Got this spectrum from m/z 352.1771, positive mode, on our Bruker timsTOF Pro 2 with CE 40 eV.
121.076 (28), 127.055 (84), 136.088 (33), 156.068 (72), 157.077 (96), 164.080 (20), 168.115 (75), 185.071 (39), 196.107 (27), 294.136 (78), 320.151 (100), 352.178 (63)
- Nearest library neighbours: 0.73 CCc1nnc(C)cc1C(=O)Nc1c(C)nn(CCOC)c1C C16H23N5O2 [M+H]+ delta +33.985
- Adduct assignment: [M+H]+
- Theoretical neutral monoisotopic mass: 351.1695
- Which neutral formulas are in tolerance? C10H23FN9O2P (+0.5 ppm), C19H21N5O2 (+0.9 ppm), C13H27Cl2N7 (-1.9 ppm), C15H27ClFN3O3 (-7.6 ppm); 40 CHNOPSFCl formulas within 10 ppm
- What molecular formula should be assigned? C19H21N5O2
- Major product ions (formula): 320.151 C18H18N5O+; 294.136 C16H16N5O+; 157.077 C10H9N2+
- Proposed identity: N-[1-(2-methoxyethyl)-3,5-dimethyl-1H-pyrazol-4-yl]-6-phenylpyridazine-4-carboxamide
- Top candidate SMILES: n1ncc(C(=O)Nc2c(C)nn(CCOC)c2C)cc1-c1ccccc1
